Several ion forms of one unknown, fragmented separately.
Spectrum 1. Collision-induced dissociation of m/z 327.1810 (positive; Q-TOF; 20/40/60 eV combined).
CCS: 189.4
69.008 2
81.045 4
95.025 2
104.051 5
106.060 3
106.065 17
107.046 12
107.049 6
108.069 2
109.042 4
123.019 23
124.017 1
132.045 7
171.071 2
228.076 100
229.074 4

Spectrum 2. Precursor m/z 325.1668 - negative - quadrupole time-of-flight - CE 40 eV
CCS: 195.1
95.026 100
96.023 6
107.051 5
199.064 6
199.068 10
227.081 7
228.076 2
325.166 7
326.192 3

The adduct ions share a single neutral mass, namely 326.1737 from 327.1810 as [M+H]+; 326.1741 from 325.1668 as [M-H]-.
Q: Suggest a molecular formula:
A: C18H22N4O2
Q: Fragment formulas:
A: from the [M-H]- precursor, 95.026 C4H3N2O-
Q: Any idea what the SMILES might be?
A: C1CN(Cc2ccc(NC(=O)c3ccc(=O)[nH]n3)cc2)CCC1C
